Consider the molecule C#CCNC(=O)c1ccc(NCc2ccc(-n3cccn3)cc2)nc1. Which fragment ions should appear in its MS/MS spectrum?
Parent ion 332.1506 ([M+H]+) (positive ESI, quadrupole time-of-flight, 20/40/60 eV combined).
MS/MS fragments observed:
77.039 (3, C6H5+), 90.047 (4, C7H6+), 103.055 (8), 127.055 (6), 128.062 (11), 130.066 (15), 145.077 (3, C9H9N2+), 157.077 (100, C10H9N2+), 188.082 (5, C10H10N3O+), 277.109 (20, C16H13N4O+), 332.152 (5, C19H18N5O+)
